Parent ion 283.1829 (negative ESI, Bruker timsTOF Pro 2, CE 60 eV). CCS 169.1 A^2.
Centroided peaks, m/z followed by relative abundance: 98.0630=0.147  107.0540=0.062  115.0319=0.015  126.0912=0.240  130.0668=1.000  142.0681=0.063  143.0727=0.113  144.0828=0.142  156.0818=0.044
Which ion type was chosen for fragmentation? [M-H]-. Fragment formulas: 130.0668 C9H8N-, 126.0912 C7H12NO-, 98.0630 C5H8NO-. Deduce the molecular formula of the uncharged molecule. C18H24N2O. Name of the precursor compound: 1-ethyl-N-[2-(4-methyl-1H-indol-3-yl)ethyl]cyclobutane-1-carboxamide. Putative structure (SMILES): CCC1(C(=O)NCCc2c[nH]c3cccc(C)c23)CCC1.
